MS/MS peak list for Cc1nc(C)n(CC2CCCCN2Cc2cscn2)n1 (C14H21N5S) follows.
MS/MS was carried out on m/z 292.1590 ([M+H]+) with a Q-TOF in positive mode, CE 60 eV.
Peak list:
m/z	rel. int.
98.0064	999
70.9959	302
82.0660	97
96.0813	51
98.0970	44
Ion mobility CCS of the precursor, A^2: 165.5
